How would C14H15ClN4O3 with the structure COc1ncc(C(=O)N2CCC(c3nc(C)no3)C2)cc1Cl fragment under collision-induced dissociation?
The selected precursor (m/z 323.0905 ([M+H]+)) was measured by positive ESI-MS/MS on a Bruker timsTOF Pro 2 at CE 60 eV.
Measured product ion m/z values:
m/z, relative abundance, annotation
72.9848, 1.00, 
126.9824, 0.96, 
142.0063, 0.70, C6H5ClNO+
170.0011, 0.54, C7H5ClNO2+
98.9877, 0.52, C4H2ClN+
114.0111, 0.46, C5H5ClN+
87.0004, 0.26, 
128.9745, 0.24, 
78.0346, 0.17, C5H4N+
100.9792, 0.11, 
84.9848, 0.07, 
114.9958, 0.07, 
CCS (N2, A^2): 173.7
